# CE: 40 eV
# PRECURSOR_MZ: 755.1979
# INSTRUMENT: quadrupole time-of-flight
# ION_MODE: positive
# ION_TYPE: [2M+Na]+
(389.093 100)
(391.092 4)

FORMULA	C20H18N2O3S
RDBE	13
